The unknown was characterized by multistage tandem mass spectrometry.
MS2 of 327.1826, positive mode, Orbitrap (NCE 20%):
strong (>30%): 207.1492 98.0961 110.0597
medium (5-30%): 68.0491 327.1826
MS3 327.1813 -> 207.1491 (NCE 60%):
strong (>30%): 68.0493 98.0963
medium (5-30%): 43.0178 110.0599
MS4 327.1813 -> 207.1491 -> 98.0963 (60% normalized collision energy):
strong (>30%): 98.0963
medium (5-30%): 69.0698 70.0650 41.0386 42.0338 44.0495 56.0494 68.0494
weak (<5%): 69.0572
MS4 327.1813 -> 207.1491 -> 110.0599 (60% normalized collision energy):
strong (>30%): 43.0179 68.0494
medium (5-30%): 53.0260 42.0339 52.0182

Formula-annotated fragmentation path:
C18H23N4O2+ -(C6H4N2O)-> C12H19N2O+ -(C6H7NO)-> C6H12N+
C18H23N4O2+ -(C6H4N2O)-> C12H19N2O+ -(C6H11N)-> C6H8NO+
Q: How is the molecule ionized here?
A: [M+H]+
Q: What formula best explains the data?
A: C18H22N4O2
Q: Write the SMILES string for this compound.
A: Cc1noc(C)c1CN1CCC(COc2cc(C#N)ccn2)CC1
